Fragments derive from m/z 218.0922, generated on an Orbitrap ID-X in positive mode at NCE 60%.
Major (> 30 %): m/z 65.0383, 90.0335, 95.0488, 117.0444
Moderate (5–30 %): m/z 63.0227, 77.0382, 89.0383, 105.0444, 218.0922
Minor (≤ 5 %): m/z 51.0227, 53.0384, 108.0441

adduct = [M+H]+
formula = C11H11N3O2
smiles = CCc1nc(C(=O)O)nn1-c1ccccc1
